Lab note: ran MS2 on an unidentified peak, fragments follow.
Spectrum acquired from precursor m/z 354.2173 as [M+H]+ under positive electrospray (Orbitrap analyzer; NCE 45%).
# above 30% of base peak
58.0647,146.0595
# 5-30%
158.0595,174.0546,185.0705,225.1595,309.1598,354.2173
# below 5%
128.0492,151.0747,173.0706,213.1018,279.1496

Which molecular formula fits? C21H27N3O2. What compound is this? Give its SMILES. CN(C)CC1CN(C(=O)c2ccc3ccccc3n2)CC12CCOCC2.
